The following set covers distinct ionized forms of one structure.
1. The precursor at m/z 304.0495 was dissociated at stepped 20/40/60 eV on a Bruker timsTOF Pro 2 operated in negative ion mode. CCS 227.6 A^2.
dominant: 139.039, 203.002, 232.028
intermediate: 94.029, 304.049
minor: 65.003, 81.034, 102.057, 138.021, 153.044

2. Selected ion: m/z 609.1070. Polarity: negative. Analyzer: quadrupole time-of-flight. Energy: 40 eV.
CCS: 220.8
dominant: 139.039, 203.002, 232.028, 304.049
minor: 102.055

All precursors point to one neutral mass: 305.0568 from 304.0495 as [M-H]-; 305.0571 from 609.1070 as [2M-H]-.
From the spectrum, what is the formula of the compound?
C11H15NO7S
Identify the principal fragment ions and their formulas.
from the [M-H]- precursor, 232.028 C8H10NO5S-, 203.002 C7H7O5S-, 139.039 C7H7O3-, 81.034 C5H5O-
Suggested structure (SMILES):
COC(=O)c1cc(S(=O)(=O)N(C)C(C)C(=O)O)oc1C
What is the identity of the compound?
(2S)-2-[N-methyl-4-(methoxycarbonyl)-5-methylfuran-2-sulfonamido]propanoic acid
